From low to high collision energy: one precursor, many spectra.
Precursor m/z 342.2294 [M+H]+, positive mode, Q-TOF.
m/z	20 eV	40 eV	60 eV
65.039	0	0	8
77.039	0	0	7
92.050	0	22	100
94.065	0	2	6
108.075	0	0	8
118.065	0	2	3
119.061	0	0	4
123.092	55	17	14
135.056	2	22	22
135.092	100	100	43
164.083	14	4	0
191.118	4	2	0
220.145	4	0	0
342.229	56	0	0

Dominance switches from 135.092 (C8H11N2+) to 92.050 (C6H6N+) across the collision energy range.
Fragments: 164.083 C8H10N3O+; 135.092 C8H11N2+; 135.056 C7H7N2O+; 123.092 C7H11N2+; 92.050 C6H6N+
Formula: C19H27N5O
Smiles: CN(C)c1ncccc1CNC(=O)c1cc(C2CC2)nn1C(C)(C)C
